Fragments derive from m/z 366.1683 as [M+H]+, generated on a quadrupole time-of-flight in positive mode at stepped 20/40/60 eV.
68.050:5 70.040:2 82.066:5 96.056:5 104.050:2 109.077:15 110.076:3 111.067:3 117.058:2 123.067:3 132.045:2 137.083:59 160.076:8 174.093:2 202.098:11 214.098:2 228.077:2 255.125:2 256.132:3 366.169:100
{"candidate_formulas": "C18H19N7O2 (+2.7 ppm), C14H24F5NO4 (-4.2 ppm), C26H20FN (+8.3 ppm), C12H24FN7O3S (-9.6 ppm); 68 CHNOPSFCl formulas within 10 ppm", "formula": "C18H19N7O2", "fragments": "202.098 C11H12N3O+, 160.076 C10H10NO+, 137.083 C6H9N4+", "rdbe": "13", "smiles": "CN1Cc2nncn2CC1c1nc(-c2cccc(N3CCCC3=O)c2)no1", "name": "1-[3-(5-{7-methyl-5H,6H,7H,8H-[1,2,4]triazolo[4,3-a]pyrazin-6-yl}-1,2,4-oxadiazol-3-yl)phenyl]pyrrolidin-2-one"}
